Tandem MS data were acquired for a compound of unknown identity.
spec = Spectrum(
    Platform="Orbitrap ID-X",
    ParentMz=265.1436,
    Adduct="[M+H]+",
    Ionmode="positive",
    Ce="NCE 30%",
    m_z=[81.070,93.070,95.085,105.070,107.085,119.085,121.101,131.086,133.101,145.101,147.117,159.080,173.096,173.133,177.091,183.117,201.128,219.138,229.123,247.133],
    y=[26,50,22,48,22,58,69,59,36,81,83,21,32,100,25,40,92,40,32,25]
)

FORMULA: C15H20O4
SMILES: C=C1C(=O)OCC1CC=C(C)CC1CC(C)C(=O)O1
NAME: (4R)-3-methylidene-4-[(E)-3-methyl-4-(4-methyl-5-oxooxolan-2-yl)but-2-enyl]oxolan-2-one
